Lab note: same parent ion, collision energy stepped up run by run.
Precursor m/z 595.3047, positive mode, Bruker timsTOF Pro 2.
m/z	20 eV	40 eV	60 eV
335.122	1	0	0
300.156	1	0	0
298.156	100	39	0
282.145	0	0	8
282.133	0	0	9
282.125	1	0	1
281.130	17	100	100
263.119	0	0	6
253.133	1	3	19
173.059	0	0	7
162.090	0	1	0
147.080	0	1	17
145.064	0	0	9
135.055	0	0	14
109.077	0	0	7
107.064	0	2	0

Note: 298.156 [C17H20N3O2+] is the top peak at low CE, replaced by 281.130 [C17H17N2O2+] once the energy is high.
Ionized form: [2M+H]+. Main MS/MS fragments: 298.156 C17H20N3O2+, 281.130 C17H17N2O2+, 147.080 C10H11O+, 135.055 C7H7N2O+. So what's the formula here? C17H19N3O2. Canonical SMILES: COc1cccc2c1CCC2(N)C(=O)NCc1cccnc1.
